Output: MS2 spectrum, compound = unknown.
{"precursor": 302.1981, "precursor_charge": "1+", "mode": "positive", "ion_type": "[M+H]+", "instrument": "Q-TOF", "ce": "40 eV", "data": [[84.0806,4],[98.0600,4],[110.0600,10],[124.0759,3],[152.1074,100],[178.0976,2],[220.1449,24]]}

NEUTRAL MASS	301.1903
PRECURSOR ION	C16H24N5O+
FRAGMENTS	220.1449 C12H18N3O+; 152.1074 C9H14NO+; 124.0759 C7H10NO+; 110.0600 C6H8NO+; 98.0600 C5H8NO+; 84.0806 C5H10N+
DIAGNOSTIC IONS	84.0806 = tetrahydropyridinium (piperidine type)
FORMULA	C16H23N5O
RDBE	8
GROUPS	amide; piperidine; imidazole; pyrazole
SMILES	Cc1nccn1CCCC(=O)N1CCCC(n2cccn2)C1
NAME	4-(2-methyl-1H-imidazol-1-yl)-1-[3-(1H-pyrazol-1-yl)piperidin-1-yl]butan-1-one
